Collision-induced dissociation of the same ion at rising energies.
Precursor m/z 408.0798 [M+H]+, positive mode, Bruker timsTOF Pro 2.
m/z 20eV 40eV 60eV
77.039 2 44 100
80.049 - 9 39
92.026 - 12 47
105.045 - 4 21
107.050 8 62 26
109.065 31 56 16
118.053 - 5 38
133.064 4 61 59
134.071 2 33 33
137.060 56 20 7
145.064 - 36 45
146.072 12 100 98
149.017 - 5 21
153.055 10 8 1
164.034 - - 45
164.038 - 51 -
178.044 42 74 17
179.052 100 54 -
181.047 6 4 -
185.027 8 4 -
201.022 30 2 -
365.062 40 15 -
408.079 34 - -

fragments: 137.060 C8H9O2+; 109.065 C7H9O+; 107.050 C7H7O+; 77.039 C6H5+
formula: C16H17N5O4S2
smiles: COc1ccc(OC)c(S(=O)(=O)Nc2cccc(-n3nnnc3SC)c2)c1
